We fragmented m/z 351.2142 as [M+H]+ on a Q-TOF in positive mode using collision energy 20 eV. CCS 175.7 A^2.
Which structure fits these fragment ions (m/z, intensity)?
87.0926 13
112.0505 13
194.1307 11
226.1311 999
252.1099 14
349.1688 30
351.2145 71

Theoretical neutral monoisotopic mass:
350.2066
Precursor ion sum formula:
C16H27N6O3+
Peak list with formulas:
226.1311 C9H16N5O2+
What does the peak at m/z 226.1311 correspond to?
C9H16N5O2+
Which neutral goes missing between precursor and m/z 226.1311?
C7H11NO
What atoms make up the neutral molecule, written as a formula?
C16H26N6O3
Calc. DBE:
7
Substructure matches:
amide; urea; piperazine
Propose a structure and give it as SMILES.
Cn1cnn(CC(=O)N2CCN(C(=O)NC3CCCCC3)CC2)c1=O
Proper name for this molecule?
N-cyclohexyl-4-[2-(4-methyl-5-oxo-4,5-dihydro-1H-1,2,4-triazol-1-yl)acetyl]piperazine-1-carboxamide
